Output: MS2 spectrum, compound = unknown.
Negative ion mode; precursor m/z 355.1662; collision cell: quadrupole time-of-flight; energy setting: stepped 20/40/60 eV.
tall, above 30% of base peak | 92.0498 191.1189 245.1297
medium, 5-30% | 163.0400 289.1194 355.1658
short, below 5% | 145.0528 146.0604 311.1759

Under [M-H]-, neutral M equals 355.1662 + 1.0073 = 356.1735 Da.
Of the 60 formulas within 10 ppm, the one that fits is C20H24N2O4 (-0.4 ppm, RDBE 10).
MS2 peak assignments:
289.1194 C15H17N2O4-, loss of C5H6
245.1297 C14H17N2O2-, loss of C6H6O2
191.1189 C11H15N2O-, loss of C9H8O3
163.0400 C9H7O3-, loss of C11H16N2O
146.0604 C9H8NO-, loss of C11H15NO3
92.0498 C6H6N-, loss of C14H17NO4
Record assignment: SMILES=C1(C(=O)O)C2C=CC(C2)C1C(=O)Nc1ccc(C(=O)NCC(C)C)cc1; formula=C20H24N2O4
